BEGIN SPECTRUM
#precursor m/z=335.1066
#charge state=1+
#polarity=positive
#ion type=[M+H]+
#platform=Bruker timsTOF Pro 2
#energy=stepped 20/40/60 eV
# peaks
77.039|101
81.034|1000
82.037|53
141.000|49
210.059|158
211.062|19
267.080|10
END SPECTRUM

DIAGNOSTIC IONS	77.039 = phenyl
FORMULA	C16H18N2O4S
RDBE	9
SMILES	O=C(NCc1ccco1)C1CCCN1S(=O)(=O)c1ccccc1
